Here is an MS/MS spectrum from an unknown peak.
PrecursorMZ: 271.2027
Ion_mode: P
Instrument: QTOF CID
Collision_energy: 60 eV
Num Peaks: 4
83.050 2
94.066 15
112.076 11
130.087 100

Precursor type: [M+H]+. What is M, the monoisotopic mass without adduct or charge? 270.1943. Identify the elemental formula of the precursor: C14H27N2O3+. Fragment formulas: 130.087 C6H12NO2+; 112.076 C6H10NO+; 94.066 C6H8N+. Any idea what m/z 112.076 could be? C6H10NO+. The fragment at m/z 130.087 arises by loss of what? C8H15NO. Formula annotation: C14H26N2O3. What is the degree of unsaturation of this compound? 3. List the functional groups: amide, alcohol, tertiary amine, pyrrolidine. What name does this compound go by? 2-(3,4-dihydroxypyrrolidin-1-yl)-N-(4-methylcyclohexyl)propanamide. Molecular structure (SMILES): CC1CCC(NC(=O)C(C)N2CC(O)C(O)C2)CC1.
